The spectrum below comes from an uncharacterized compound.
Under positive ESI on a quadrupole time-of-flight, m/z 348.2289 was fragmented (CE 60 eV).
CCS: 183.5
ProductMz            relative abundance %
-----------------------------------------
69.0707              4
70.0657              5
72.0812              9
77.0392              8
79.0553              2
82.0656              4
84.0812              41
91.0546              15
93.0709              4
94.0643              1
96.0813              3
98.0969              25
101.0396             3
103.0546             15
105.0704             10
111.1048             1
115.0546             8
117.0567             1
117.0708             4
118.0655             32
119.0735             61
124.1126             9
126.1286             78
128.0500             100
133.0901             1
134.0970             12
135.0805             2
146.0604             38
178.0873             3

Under [M+H]+, neutral M equals 348.2289 - 1.0073 = 347.2216 Da.
formula_candidates=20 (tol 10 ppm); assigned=C19H29N3O3; error=+2.1 ppm; rdbe=7
Explaining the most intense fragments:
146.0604 C9H8NO+, loss of C10H22N2O2
128.0500 C9H6N+, loss of C10H24N2O3
126.1286 C8H16N+, loss of C11H14N2O3
119.0735 C8H9N+, loss of C11H21N2O3
84.0812 C5H10N+, loss of C14H20N2O3; tetrahydropyridinium (piperidine type)
The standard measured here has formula C19H29N3O3 and structure CCCN1CCC(NC(=O)C(Cc2ccccc2)NC(=O)OC)CC1.
